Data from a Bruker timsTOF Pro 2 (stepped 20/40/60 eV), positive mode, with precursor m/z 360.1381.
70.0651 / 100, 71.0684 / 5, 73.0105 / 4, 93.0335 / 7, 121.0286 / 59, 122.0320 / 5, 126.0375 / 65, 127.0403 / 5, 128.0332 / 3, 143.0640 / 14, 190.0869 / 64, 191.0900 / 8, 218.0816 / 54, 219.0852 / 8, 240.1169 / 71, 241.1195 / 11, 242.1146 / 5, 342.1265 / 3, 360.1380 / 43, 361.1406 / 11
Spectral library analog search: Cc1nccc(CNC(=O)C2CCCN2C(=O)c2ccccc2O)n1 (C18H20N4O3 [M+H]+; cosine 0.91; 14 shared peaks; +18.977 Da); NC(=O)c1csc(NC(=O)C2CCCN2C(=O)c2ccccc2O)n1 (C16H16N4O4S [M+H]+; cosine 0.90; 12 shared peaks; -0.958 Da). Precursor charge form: [M+H]+. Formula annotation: C18H21N3O3S. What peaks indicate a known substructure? 70.0651 = pyrrolinium (proline/pyrrolidine immonium). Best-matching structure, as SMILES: Cc1csc(C(C)NC(=O)C2CCCN2C(=O)c2ccccc2O)n1. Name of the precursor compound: 1-(2-hydroxybenzoyl)-N-[1-(4-methyl-1,3-thiazol-2-yl)ethyl]pyrrolidine-2-carboxamide.
